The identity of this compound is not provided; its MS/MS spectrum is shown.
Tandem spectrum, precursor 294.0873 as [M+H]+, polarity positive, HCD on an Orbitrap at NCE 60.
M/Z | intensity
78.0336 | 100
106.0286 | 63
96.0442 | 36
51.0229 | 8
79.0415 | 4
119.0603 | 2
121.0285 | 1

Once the [M+H]+ adduct is accounted for, M = 294.0873 - 1.0073 = 293.0800 Da.
5 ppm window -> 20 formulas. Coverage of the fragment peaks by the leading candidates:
C16H11N3O3 -0.1 ppm, 100%
C8H15N5O5S +2.2 ppm, 100%
C9H11N9OS -2.4 ppm, 100%
Parsimony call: C16H11N3O3 (-0.1 ppm, RDBE 13) beats C8H15N5O5S, which covers the fragments equally but needs more heteroatom kinds.
Key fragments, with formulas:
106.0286 C6H4NO+, loss of C10H8N2O2
79.0415 C5H5N+, loss of C11H7N2O3
78.0336 C5H4N+, loss of C11H8N2O3
Confirmed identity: STAT5 Inhibitor, C16H11N3O3, O=C(NN=Cc1coc2ccccc2c1=O)c1cccnc1
